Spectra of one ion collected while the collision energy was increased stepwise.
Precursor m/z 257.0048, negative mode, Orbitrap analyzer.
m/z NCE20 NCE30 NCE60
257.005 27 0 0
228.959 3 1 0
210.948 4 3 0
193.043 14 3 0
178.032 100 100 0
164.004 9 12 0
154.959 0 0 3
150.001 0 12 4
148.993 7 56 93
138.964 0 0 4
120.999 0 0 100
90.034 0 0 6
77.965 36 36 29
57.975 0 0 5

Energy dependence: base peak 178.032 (C9H8NOS-) at low CE -> 120.999 (C6H3NS-) at high CE.
adduct: [M-H]-
fragments: 178.032 C9H8NOS-, 150.001 C7H4NOS-, 120.999 C6H3NS-, 77.965 NO2S-
formula: C9H10N2O3S2
class: Organoheterocyclic compounds > Benzothiazoles
smiles: CCOc1ccc2nc(S(N)(=O)=O)sc2c1
name: ethoxzolamide
